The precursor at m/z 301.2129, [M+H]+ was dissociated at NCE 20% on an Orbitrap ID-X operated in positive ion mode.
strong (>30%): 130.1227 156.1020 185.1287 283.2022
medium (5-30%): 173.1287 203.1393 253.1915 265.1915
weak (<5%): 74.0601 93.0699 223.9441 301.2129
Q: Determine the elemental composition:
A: C15H28N2O4
Q: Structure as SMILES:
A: CC(C)C1CN(C(=O)NCCC2(O)CCOCC2)CCO1
Q: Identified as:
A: N-[2-(4-hydroxyoxan-4-yl)ethyl]-2-(propan-2-yl)morpholine-4-carboxamide
